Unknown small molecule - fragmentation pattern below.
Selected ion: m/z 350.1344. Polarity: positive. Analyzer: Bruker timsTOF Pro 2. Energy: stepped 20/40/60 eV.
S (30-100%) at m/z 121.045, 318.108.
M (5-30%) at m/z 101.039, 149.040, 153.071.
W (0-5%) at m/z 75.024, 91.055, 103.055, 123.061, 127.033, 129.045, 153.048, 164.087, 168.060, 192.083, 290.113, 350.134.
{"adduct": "[M+H]+", "formula": "C17H20FN3O2S", "smiles": "COC(C)(C(=O)N1CCN(c2nccs2)CC1)c1ccccc1F"}
